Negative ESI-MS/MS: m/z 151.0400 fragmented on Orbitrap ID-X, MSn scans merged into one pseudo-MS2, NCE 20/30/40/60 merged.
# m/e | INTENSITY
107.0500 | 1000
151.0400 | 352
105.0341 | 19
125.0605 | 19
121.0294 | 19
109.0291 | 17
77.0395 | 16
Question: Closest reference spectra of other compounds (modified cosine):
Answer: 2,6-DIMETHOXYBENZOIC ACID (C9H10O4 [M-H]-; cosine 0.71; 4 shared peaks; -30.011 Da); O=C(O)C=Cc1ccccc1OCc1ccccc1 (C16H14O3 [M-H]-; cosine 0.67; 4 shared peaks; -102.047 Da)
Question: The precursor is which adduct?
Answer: [M-H]-
Question: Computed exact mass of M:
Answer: 152.0473
Question: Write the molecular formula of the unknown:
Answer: C8H8O3
Question: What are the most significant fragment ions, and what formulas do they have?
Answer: 107.0500 C7H7O-
Question: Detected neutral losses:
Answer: CO2 (carbon dioxide) to 107.0500
Question: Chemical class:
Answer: Benzenoids > Benzene and substituted derivatives > Benzoic acids and derivatives
Question: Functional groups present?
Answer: carboxylic acid; alcohol; benzene ring
Question: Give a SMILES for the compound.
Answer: C(=O)(O)c1ccccc1CO
Question: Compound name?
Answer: 2-(HYDROXYMETHYL)BENZOIC ACID
